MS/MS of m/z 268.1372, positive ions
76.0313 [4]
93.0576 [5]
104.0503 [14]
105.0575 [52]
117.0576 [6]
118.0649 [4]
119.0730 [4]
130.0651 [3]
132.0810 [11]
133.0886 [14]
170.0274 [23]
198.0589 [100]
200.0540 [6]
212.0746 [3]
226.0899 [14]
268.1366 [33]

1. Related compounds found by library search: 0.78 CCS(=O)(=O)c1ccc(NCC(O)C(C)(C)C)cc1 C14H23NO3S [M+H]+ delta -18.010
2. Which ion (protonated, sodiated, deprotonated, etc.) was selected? [M+H-H2O]+
3. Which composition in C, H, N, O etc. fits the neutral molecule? C14H23NO3S
4. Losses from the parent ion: C3H6 (propene) to 226.0899
5. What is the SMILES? CCS(=O)(=O)c1ccc(NCC(C)(O)C(C)C)cc1
6. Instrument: Bruker timsTOF Pro 2
7. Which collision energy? stepped 20/40/60 eV
8. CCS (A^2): 170.4
